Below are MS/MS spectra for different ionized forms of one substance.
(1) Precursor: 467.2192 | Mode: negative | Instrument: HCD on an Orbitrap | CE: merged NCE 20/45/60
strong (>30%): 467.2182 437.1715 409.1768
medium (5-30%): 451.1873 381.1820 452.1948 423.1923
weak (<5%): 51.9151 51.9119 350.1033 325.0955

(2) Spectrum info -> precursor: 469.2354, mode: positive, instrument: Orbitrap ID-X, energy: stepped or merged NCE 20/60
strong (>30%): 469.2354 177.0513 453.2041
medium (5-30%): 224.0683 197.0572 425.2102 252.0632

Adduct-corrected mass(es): 468.2265 from 467.2192 as [M-H]-; 468.2281 from 469.2354 as [M+H]+.
FORMULA: C27H28N6O2
SMILES: COc1ccc(-c2nc3ccc(-c4nc5ccc(N6CCN(C)CC6)cc5[nH]4)cc3[nH]2)cc1OC
